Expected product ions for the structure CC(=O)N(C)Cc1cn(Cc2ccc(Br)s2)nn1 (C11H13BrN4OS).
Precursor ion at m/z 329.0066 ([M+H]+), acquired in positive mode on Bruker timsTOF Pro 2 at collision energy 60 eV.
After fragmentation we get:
69.9880 5
94.9960 13
96.0038 77
174.9218 100
